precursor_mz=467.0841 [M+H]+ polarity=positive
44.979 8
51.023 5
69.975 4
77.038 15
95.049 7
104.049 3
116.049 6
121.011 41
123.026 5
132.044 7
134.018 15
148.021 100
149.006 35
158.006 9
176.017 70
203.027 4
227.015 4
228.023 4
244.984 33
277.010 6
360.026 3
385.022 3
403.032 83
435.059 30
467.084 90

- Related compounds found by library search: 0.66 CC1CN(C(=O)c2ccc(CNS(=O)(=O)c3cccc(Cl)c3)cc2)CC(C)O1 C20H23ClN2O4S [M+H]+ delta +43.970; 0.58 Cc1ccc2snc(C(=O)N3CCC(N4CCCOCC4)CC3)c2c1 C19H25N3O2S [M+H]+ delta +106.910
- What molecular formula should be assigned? C22H18N4O4S2
- Which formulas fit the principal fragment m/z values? 435.059 C21H15N4O3S2+, 403.032 C20H11N4O2S2+, 203.027 C10H7N2OS+, 158.006 C9H4NS+, 77.038 C6H5+
- What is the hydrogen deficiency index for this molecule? 16
- Canonical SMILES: COC(=O)Nc1sc(-c2nc(-c3ccccc3)c(NC(=O)OC)s2)nc1-c1ccccc1
- Instrument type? Orbitrap ID-X, MSn scans merged into one pseudo-MS2
- Energy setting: NCE 20/40/45/60 merged
